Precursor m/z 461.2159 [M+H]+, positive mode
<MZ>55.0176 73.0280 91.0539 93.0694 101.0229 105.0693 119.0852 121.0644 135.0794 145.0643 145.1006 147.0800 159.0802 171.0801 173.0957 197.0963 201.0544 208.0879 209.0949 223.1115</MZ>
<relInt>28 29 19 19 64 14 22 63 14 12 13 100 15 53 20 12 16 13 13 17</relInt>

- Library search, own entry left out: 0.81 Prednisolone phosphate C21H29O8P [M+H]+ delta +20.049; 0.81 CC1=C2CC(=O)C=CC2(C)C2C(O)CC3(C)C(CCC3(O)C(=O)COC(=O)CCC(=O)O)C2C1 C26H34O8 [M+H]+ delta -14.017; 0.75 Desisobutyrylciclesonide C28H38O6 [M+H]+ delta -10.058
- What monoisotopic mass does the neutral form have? 460.2097
- Candidate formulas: C19H25FN10O3 (-1.9 ppm), C25H32O8 (-2.4 ppm), C19H37ClO10 (+2.4 ppm), C16H35Cl2FN8S (+4.3 ppm); 95 CHNOPSFCl formulas within 5 ppm
- what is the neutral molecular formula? C25H32O8
- Calculated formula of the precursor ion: C25H33O8+
- Neutral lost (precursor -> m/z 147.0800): C15H22O7
- What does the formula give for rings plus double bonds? 10
- Which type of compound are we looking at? Lipids and lipid-like molecules > Steroids and steroid derivatives > Pregnane steroids
- Can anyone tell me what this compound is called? Prednisolone hemisuccinate
- Structure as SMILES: CC12C=CC(=O)C=C1CCC1C2C(O)CC2(C)C1CCC2(O)C(=O)COC(=O)CCC(=O)O
- Instrument: Orbitrap ID-X
- Collision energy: 60% (normalized)
